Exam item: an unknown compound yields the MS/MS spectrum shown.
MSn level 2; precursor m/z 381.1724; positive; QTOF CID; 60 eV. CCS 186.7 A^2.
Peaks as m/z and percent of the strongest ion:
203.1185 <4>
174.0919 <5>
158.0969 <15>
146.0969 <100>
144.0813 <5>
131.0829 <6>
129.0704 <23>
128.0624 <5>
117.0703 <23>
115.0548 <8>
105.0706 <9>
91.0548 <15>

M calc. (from [M+H]+): 381.1724 - 1.0073 = 380.1651 Da
Formula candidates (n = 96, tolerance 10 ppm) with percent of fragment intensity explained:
C22H25N2O2P -0.6 ppm, 100%
C21H21FN4O2 +0.7 ppm, 100%
C11H19F3N10O2 +1.8 ppm, 100%
Fragment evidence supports C21H21FN4O2 and C22H25N2O2P equally; accepted formula C21H21FN4O2 at +0.7 ppm with RDBE 13.
Main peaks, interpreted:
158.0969 C11H12N+, loss of C10H10FN3O2
146.0969 C10H12N+, loss of C11H10FN3O2
129.0704 C10H9+, loss of C11H13FN4O2
117.0703 C9H9+, loss of C12H13FN4O2
115.0548 C9H7+, loss of C12H15FN4O2
Our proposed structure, n1oc(CN2CCC(C(N)=O)(c3ccccc3)C2)nc1Cc1cccc(F)c1, matches the formula C21H21FN4O2.
